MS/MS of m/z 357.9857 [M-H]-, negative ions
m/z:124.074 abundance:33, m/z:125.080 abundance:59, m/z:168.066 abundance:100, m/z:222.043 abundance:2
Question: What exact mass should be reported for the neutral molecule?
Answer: 358.9924
Question: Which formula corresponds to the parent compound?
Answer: C14H15BrClNO3
Question: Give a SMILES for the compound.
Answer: OC(=O)C1CCC(NC(=O)c2ccc(Br)cc2Cl)CC1
Question: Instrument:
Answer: Bruker timsTOF Pro 2
Question: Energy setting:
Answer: 40 eV
Question: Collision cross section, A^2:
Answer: 174.7
